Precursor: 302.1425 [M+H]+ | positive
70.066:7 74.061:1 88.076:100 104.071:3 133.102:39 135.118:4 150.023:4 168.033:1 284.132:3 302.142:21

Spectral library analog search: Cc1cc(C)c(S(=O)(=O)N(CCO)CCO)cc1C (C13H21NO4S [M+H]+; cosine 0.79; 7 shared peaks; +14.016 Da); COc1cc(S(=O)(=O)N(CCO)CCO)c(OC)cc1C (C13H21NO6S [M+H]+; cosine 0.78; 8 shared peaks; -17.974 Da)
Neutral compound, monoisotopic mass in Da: 301.1348
Formula: C14H23NO4S
Determine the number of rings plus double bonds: 4
Contained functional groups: alcohol; sulfonamide; benzene ring
Compound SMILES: Cc1cc(C)c(C)c(S(=O)(=O)N(CCO)CCO)c1C
Instrument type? Bruker timsTOF Pro 2
CE: 20 eV
CCS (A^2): 162.2
